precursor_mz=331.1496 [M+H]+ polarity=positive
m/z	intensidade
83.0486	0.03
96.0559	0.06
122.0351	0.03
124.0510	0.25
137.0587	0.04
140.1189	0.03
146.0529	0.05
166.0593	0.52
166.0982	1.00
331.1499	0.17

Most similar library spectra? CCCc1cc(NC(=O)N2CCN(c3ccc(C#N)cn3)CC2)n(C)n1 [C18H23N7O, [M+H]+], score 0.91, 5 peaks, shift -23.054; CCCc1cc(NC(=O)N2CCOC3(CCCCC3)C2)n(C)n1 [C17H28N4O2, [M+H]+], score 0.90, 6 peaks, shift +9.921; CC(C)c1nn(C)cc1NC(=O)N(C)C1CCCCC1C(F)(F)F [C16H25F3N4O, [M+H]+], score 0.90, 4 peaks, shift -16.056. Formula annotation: C13H17F3N6O. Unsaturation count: 7. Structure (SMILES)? CCCc1cc(NC(=O)Nc2ccn(CC(F)(F)F)n2)n(C)n1. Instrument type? Bruker timsTOF Pro 2. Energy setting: 20/40/60 eV combined. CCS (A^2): 174.3.
